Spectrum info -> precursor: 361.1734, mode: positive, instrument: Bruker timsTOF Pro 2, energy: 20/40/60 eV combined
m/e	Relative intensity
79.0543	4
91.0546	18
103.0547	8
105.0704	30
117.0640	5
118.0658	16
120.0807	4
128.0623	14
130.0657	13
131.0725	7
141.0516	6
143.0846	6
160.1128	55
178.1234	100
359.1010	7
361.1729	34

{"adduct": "[M+H]+", "neutral_mass": "360.1649", "fragments": "128.0623 C10H8+, 105.0704 C8H9+, 91.0546 C7H7+", "diagnostic_ions": "91.0546 = benzyl/tropylium", "formula": "C20H22F2N2O2", "rdbe": "10", "groups": "urea, benzene ring, morpholine, aryl fluoride", "smiles": "CC1CN(C(=O)NCCc2c(F)cccc2F)CC(c2ccccc2)O1"}
